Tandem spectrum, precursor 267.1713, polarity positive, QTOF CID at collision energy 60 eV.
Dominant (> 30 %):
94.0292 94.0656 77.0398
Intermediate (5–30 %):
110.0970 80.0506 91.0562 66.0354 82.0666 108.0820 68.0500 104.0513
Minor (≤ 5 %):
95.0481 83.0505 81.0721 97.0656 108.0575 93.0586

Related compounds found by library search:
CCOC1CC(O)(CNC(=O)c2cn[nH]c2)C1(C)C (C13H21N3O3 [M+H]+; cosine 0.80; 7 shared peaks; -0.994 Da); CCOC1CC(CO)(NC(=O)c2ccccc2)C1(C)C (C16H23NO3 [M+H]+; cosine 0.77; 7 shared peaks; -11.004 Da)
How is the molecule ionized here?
[M+H]+
Possible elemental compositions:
C7H22N8OS (+1.1 ppm), C13H27ClO3 (-3.2 ppm), C14H22N2O3 (+3.7 ppm), C12H24F2N2S (+4.5 ppm), C11H26N2O3S (-9.0 ppm); 13 CHNOPSFCl formulas within 10 ppm
Elemental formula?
C14H22N2O3
What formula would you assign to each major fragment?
110.0970 C7H12N+, 94.0656 C6H8N+, 94.0292 C5H4NO+, 80.0506 C5H6N+, 77.0398 C6H5+
Structural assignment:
CCOC1CC(O)(CNC(=O)c2ccc[nH]2)C1(C)C
